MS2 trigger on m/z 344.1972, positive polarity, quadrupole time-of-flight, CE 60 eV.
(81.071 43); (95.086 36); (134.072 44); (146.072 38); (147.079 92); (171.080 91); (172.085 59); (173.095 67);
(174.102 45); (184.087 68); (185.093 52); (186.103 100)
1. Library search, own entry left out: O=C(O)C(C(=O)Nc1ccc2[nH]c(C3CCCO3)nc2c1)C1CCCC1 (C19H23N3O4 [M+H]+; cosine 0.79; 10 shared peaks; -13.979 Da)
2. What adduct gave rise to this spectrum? [M+H]+
3. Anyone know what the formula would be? C19H25N3O3
4. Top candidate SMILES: O=C(CCC1CCCCO1)Nc1ccc2[nH]c(C3CCCO3)nc2c1
